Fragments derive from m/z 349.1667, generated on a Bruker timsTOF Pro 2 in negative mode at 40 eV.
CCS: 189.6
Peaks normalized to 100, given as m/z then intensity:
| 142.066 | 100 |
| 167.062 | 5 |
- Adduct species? [M-H]-
- Mass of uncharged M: 350.1743
- What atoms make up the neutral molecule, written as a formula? C20H22N4O2
- Which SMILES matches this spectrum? O=C(NC1CC(Cn2ccnc2)CC1O)c1c[nH]cc1-c1ccccc1
